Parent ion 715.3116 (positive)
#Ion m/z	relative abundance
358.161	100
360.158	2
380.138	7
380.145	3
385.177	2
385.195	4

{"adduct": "[2M+H]+", "neutral_mass": "357.1511", "formula": "C19H23N3O2S", "instrument": "Bruker timsTOF Pro 2", "collision_energy": "20 eV", "ccs": "270.1"}
